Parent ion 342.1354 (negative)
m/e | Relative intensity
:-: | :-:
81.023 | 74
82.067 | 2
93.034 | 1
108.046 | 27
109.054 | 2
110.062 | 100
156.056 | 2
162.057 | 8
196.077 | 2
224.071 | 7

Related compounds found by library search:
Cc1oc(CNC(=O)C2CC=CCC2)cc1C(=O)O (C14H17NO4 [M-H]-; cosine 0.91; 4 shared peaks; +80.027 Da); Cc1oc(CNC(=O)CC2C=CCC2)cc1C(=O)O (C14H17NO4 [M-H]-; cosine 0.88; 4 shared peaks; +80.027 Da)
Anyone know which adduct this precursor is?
[M-H]-
Possible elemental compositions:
C11H23ClFN5O4 (+1.2 ppm), C19H21NO5 (+2.1 ppm), C14H22ClF4N3 (-3.4 ppm), C18H22N3O2P (-6.7 ppm), C14H19F2N5O3 (-8.5 ppm); 53 CHNOPSFCl formulas within 10 ppm
Which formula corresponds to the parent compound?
C19H21NO5
Which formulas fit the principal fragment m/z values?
224.071 C14H10NO2-; 162.057 C9H8NO2-; 110.062 C6H8NO-; 108.046 C6H6NO-; 81.023 C4H3NO-
Notes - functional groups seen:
carboxylic acid; amide; benzene ring; furan
Report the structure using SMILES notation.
Cc1oc(CNC(=O)C2CCCOC2c2ccccc2)cc1C(=O)O
MS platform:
Bruker timsTOF Pro 2
Collision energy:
60 eV
Collision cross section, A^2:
186.1
